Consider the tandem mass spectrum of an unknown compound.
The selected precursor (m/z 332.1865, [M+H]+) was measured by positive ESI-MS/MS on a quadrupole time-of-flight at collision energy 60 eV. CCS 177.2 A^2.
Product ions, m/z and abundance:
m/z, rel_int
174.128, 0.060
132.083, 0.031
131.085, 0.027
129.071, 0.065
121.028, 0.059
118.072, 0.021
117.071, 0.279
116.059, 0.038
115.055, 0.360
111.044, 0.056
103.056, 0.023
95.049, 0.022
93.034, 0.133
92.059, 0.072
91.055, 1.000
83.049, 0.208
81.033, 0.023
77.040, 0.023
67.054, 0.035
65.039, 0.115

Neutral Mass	331.1784
Precursor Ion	C19H26NO4+
Fragments	174.128 C12H16N+, 129.071 C10H9+, 117.071 C9H9+, 115.055 C9H7+, 93.034 C6H5O+, 91.055 C7H7+, 83.049 C5H7O+, 65.039 C5H5+
Diagnostic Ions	91.055 = benzyl/tropylium
Formula	C19H25NO4
Groups	amide; alcohol; benzene ring
Smiles	O=C(C1=CC(O)C(O)C(O)C1)N1CCCCCC1c1ccccc1
Name	(1R,2S,3R)-5-(2-phenylazepane-1-carbonyl)cyclohex-4-ene-1,2,3-triol
